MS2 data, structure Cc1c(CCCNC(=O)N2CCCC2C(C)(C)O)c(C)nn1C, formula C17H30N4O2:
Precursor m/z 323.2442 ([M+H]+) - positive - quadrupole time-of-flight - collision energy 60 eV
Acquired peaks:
82.0663 : 13 "C5H8N+" / 84.0822 : 36 "C5H10N+" / 95.0865 : 17 "C7H11+" / 96.0820 : 47 "C6H10N+" / 97.0894 : 46 "C6H11N+" / 110.0975 : 17 "C7H12N+" / 112.1130 : 100 "C7H14N+" / 123.0927 : 53 "C7H11N2+"
